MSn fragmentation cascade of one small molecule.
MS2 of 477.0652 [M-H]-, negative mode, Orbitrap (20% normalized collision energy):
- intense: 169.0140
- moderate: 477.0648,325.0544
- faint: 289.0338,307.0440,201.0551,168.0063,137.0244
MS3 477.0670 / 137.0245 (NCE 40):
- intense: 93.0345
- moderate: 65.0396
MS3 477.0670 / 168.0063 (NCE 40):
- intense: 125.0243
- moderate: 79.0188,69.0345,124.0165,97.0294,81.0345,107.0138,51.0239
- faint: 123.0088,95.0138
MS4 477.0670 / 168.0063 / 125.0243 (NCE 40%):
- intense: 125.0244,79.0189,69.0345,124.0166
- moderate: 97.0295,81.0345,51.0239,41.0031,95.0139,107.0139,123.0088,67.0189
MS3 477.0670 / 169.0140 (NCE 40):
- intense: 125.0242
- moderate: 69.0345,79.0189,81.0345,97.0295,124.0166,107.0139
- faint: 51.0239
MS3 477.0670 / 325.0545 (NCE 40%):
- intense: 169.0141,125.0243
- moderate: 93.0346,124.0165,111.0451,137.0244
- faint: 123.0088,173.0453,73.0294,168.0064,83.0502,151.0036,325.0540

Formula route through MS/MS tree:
C21H17O13-, minus C14H12O10 gives C7H5O3-
C21H17O13-, minus C14H13O8 gives C7H4O5-
C21H17O13-, minus C14H12O8 gives C7H5O5-
C21H17O13-, minus C7H4O4 gives C14H13O9-
Question: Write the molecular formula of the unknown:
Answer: C21H18O13
Question: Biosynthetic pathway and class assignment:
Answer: Shikimates and Phenylpropanoids; Phenolic acids (C6-C1)
Question: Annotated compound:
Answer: 3,4-Di-o-galloylshikimicacid
Question: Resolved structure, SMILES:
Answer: O=C(O)C1=CC(O)C(OC(=O)c2cc(O)c(O)c(O)c2)C(OC(=O)c2cc(O)c(O)c(O)c2)C1
